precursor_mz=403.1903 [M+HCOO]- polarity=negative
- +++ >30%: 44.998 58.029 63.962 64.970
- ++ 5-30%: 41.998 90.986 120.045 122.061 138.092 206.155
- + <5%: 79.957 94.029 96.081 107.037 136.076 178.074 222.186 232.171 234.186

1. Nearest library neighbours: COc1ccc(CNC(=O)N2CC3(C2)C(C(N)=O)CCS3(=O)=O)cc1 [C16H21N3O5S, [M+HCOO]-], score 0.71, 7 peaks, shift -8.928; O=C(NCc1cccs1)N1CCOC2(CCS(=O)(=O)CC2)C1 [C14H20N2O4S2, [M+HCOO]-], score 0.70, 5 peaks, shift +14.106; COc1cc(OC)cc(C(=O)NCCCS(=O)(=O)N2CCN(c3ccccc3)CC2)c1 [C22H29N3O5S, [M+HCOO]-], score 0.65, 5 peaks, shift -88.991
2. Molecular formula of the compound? C17H30N2O4S
3. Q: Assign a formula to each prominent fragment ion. 122.061 C7H8NO-, 120.045 C7H6NO-, 64.970 HO2S-, 63.962 O2S-, 58.029 C2H4NO-
4. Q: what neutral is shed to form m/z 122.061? C11H23NO5S
5. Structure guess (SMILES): CC(=O)N1CC2(C1)C(C(=O)NC(C)(C)CC(C)(C)C)CCS2(=O)=O
6. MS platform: Orbitrap ID-X
7. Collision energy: 60% (normalized)
